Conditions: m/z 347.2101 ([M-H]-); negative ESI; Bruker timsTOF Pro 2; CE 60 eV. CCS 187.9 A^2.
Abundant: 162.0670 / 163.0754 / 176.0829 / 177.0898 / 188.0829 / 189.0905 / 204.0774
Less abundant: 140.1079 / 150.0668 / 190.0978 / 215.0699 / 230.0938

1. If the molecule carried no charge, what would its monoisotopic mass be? 348.2161
2. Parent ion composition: C18H27N4O3-
3. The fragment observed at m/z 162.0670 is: C8H8N3O-
4. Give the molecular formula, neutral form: C18H28N4O3
5. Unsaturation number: 7
6. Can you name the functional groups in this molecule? amide; aniline nitrogen; morpholine; pyrrolidine; pyrimidine
7. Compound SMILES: Cc1nc(N2CCOCC2)[nH]c(=O)c1CCC(=O)N1CCCC1(C)C
